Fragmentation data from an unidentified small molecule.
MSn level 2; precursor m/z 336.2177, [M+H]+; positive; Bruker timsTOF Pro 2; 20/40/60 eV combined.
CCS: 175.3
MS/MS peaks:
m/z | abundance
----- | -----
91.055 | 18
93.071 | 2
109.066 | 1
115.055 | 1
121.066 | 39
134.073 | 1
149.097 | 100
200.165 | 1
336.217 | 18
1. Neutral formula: C19H29NO4
2. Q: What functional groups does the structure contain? amide; methoxy; benzene ring; morpholine
3. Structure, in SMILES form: COCC1CN(C(=O)C(C)(C)c2ccccc2OC)CC(C)(C)O1
